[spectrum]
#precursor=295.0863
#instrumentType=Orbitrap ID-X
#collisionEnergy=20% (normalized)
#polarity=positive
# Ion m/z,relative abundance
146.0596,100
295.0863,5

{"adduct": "[M+H]+", "formula": "C12H14N4O3S", "smiles": "O=S(=O)(NCc1cn(-c2ccc(O)cc2)nn1)C1CC1"}
